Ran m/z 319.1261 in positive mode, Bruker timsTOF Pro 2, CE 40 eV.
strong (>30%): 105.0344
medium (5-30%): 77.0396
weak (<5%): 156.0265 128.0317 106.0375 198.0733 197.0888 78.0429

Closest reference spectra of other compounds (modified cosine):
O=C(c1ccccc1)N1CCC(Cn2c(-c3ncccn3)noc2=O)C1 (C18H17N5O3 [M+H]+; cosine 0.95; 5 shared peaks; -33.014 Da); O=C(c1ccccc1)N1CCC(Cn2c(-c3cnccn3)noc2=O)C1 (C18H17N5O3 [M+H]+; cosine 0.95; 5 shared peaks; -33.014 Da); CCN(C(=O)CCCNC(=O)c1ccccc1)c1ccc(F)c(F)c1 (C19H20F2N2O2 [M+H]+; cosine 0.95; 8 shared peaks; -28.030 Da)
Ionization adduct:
[M+H]+
Which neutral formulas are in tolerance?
C17H16F2N2O2 (+2.6 ppm), C11H18F4N2O4 (-4.5 ppm), C10H19N6O4P (-5.4 ppm), C10H13F3N8O (+7.5 ppm), C8H20ClFN6O4 (-9.5 ppm); 54 CHNOPSFCl formulas within 10 ppm
Formula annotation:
C17H16F2N2O2
Double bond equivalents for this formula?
10
Give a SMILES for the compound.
O=C(CCCNC(=O)c1ccccc1)Nc1c(F)cccc1F
